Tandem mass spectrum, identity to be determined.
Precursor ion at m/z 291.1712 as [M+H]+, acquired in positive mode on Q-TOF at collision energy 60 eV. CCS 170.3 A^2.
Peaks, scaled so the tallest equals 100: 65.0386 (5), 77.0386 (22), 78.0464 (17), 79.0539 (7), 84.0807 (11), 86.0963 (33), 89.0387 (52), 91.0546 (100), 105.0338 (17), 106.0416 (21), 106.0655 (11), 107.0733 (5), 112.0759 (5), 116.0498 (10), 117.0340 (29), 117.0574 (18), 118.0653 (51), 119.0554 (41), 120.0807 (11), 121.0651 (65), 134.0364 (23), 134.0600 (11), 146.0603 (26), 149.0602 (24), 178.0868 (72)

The [M+H]+ assignment implies a neutral mass of 291.1712 - 1.0073 = 290.1639 Da.
10 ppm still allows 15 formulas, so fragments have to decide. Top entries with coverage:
C9H22N8OS +0.7 ppm, 65%
C16H22N2O3 +3.0 ppm, 94%
C14H19FN6 -5.5 ppm, 51%
C9H19FN8O2 +8.4 ppm, 68%
The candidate C16H22N2O3 wins on explained fragment intensity; error +3.0 ppm, RDBE 7.
What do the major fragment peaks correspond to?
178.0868 C10H12NO2+, loss of C6H11NO
149.0602 C9H9O2+, loss of C7H14N2O
146.0603 C9H8NO+, loss of C7H15NO2
121.0651 C8H9O+, loss of C8H14N2O2
118.0653 C8H8N+, loss of C8H15NO3
117.0340 C8H5O+, loss of C8H18N2O2
91.0546 C7H7+, loss of C9H16N2O3
89.0387 C7H5+, loss of C9H18N2O3
86.0963 C5H12N+, loss of C11H11NO3
Putative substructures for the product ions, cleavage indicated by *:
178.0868 *CNc1cc(C(=O)OC)ccc1C
149.0602 *c1cc(C(=O)OC)ccc1C
121.0651 *C(=O)c1ccc(C)c(*)c1
118.0653 *CNc1cc(*)ccc1C
The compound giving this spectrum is methyl 4-methyl-3-{[2-oxo-2-(piperidin-1-yl)ethyl]amino}benzoate, C16H22N2O3, SMILES COC(=O)c1ccc(C)c(NCC(=O)N2CCCCC2)c1.
